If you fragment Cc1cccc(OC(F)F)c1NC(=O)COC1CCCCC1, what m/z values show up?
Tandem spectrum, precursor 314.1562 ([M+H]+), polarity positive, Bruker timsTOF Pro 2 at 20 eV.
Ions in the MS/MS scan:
mass | Intensity | Ion
:--- | :--- | :---
134.0605 | 1.00 | C8H8NO+
212.0719 | 0.55 | C10H11FNO3+
232.0787 | 0.21 | C10H12F2NO3+
154.0668 | 0.20 | C8H9FNO+
85.1027 | 0.06 | C6H13+
83.0865 | 0.04 | C6H11+
314.1500 | 0.03 | 
